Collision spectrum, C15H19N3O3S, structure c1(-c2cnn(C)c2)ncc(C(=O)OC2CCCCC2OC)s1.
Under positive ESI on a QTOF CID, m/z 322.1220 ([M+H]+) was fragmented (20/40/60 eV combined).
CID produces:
strong: m/z 210.034 [C8H8N3O2S+]
medium: m/z 125.017; 141.996 [C5H4NO2S+]; 169.007; 322.123 [C15H20N3O3S+]
weak: m/z 98.007 [C4H4NS+]; 183.023
CCS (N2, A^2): 181.6
